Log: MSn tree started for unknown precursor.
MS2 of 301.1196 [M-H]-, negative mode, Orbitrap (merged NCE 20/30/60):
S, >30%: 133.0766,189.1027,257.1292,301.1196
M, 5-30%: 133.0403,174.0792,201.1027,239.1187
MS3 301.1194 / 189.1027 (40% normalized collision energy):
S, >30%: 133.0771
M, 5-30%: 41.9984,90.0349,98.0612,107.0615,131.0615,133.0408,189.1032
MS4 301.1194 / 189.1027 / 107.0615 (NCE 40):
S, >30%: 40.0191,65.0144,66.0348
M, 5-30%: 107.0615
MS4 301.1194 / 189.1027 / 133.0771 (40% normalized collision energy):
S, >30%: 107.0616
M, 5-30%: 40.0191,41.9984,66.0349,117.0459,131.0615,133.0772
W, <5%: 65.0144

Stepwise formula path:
C16H17N2O4-, minus C5H4O3 gives C11H13N2O-, minus C5H6O gives C6H7N2-
C16H17N2O4-, minus C5H4O3 gives C11H13N2O-, minus C3H4O gives C8H9N2-
Formula	C16H18N2O4
Smiles	O=C1CCCCN1c1cccc(NC(=O)C2(C(=O)O)CC2)c1
